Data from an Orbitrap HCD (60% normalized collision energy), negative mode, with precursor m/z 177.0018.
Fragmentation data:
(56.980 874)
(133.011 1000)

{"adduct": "[M-H]-", "formula": "C9H6O2S", "precursor_ion": "C9H5O2S-", "class": "1-benzothiophenes", "groups": "carboxylic acid, benzene ring, thiophene", "smiles": "O=C(O)c1cc2ccccc2s1"}
